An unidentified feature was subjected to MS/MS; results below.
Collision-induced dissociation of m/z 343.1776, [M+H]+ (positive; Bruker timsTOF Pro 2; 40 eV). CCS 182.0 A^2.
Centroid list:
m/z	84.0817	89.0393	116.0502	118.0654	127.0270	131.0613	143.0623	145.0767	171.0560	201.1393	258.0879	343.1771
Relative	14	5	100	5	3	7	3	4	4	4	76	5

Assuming [M+H]+, subtracting the adduct gives 343.1776 - 1.0073 = 342.1703 Da for the neutral.
Candidate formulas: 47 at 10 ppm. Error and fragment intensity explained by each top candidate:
C18H22N4O3 +3.3 ppm, 98%
C16H24F2N4S +3.9 ppm, 97%
C13H23ClN8O +5.8 ppm, 98%
Candidate C18H22N4O3 preferred (+3.3 ppm, RDBE 10); candidates such as C13H23ClN8O achieve the same coverage only with more heteroatom kinds.
Fragment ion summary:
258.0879 C13H12N3O3+, loss of piperidine (C5H11N)
145.0767 C9H9N2+, loss of C9H14N2O3
131.0613 C8H7N2+, loss of C10H16N2O3
118.0654 C8H8N+, loss of C10H15N3O3
116.0502 C8H6N+, loss of C10H17N3O3
89.0393 C7H5+, loss of C11H18N4O3
84.0817 C5H10N+, loss of C13H13N3O3; tetrahydropyridinium (piperidine type)
So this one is 3-[(3-{3-[(piperidin-1-yl)methyl]phenyl}-1,2,4-oxadiazol-5-yl)methyl]-1,3-oxazolidin-2-one, C18H22N4O3, with SMILES n1oc(CN2CCOC2=O)nc1-c1cccc(CN2CCCCC2)c1.
